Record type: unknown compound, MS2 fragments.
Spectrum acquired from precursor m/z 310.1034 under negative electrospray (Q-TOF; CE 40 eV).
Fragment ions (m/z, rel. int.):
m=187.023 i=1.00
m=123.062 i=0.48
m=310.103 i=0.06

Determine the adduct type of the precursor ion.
[M-H]-
Molecular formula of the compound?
C14H18FN3O2S
Tentative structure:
c1(CC)nn(C)cc1NS(=O)(=O)c1cc(C)c(F)c(C)c1
What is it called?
N-(3-ethyl-1-methyl-1H-pyrazol-4-yl)-4-fluoro-3,5-dimethylbenzene-1-sulfonamide
